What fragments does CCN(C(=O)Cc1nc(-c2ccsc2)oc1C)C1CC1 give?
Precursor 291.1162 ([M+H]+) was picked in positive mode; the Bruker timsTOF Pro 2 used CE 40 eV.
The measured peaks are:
> 30 %	178.0326 [C9H8NOS+],110.0063
5–30 %	86.0970 [C5H12N+],110.9905
≤ 5 %	206.0276 [C10H8NO2S+],112.0762 [C6H10NO+]
